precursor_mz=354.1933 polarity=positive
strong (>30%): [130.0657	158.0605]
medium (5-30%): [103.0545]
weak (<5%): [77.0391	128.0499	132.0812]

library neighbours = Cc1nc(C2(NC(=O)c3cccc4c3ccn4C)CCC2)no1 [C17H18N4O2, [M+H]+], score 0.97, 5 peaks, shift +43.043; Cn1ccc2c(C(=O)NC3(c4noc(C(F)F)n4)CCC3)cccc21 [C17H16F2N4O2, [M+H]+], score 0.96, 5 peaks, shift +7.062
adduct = [M+H]+
neutral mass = 353.1852
candidate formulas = C19H23N5O2 (+2.4 ppm), C15H31NO6S (-3.4 ppm), C16H27N5O2S (-7.1 ppm); 33 CHNOPSFCl formulas within 10 ppm
formula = C19H23N5O2
precursor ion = C19H24N5O2+
groups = amide; alcohol; benzene ring; indole
smiles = Cn1cnnc1C1CC(O)C(CNC(=O)c2cn(C)c3ccccc23)C1
instrument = Bruker timsTOF Pro 2
collision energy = 60 eV
ccs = 188.3
